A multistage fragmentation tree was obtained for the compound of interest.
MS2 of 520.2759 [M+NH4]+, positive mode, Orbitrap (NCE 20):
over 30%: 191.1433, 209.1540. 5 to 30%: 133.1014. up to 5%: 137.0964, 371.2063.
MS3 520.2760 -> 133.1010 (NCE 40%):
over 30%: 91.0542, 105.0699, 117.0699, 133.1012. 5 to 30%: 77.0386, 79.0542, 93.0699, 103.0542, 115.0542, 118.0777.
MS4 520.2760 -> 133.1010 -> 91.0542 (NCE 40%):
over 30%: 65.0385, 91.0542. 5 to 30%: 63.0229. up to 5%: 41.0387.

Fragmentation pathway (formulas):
C24H42NO11+ -(C14H29NO11)-> C10H13+ -(C3H6)-> C7H7+
- What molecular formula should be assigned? C24H38O11
- To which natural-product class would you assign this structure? Terpenoids > Apocarotenoids > Megastigmanes
- Structure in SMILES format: CC1=CC(=O)CC(C)(C)C1C=CC(C)OC1OC(CO)C(O)C(O)C1OC1OCC(O)(CO)C1O
- Compound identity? Salvionoside B
- Family-level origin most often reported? Fabaceae
